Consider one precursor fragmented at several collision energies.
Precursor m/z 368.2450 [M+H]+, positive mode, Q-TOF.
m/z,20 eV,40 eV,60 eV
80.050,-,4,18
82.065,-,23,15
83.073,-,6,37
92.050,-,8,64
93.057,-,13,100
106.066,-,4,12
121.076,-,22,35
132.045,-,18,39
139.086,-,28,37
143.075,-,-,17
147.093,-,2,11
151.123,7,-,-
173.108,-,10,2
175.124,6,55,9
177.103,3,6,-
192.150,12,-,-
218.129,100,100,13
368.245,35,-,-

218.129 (C12H16N3O+) is most intense at low collision energy but is overtaken by 93.057 (C6H7N+) at high collision energy.
1. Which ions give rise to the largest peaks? 218.129 C12H16N3O+, 192.150 C11H18N3+, 175.124 C11H15N2+, 147.093 C9H11N2+, 143.075 C10H9N+, 139.086 C7H11N2O+, 132.045 C8H6NO+, 121.076 C7H9N2+
2. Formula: C21H29N5O
3. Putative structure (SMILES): CN(C)Cc1cccc(NC(=O)NC2CCN(Cc3ccccn3)CC2)c1
